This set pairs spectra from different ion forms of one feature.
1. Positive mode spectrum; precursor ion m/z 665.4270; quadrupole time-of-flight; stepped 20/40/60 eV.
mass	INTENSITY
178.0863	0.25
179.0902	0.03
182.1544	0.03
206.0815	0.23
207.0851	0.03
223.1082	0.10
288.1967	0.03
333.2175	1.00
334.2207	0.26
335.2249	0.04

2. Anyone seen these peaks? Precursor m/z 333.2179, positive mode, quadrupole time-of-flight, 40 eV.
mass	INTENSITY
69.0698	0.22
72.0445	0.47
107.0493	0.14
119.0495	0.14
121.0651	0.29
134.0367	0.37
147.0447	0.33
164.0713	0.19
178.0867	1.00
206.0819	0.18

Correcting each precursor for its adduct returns 332.2099 from 665.4270 as [2M+H]+, 332.2106 from 333.2179 as [M+H]+.
Formula	C19H28N2O3
Fragments	from the [2M+H]+ precursor, 333.2175 C19H29N2O3+; 288.1967 C18H26NO2+; 223.1082 C11H15N2O3+; 206.0815 C11H12NO3+; 178.0863 C10H12NO2+
Smiles	CN(C(=O)COc1ccc(CC(N)=O)cc1)C1CCCCCCC1
